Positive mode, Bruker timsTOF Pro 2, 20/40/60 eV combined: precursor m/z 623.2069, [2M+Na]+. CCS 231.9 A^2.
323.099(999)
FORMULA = C14H15F3N2O2
PRECURSOR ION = C28H30F6N4NaO4+
